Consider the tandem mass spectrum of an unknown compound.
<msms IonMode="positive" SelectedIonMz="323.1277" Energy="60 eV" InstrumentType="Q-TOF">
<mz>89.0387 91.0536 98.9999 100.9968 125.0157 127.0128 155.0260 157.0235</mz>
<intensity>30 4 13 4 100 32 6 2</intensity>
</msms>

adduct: [M+H]+
formula: C15H19ClN4O2
smiles: COc1cc(Cl)ccc1CN1CC(OC)C(c2c[nH]nn2)C1
name: 4-[(3S,4S)-1-[(4-chloro-2-methoxyphenyl)methyl]-4-methoxypyrrolidin-3-yl]-1H-1,2,3-triazole
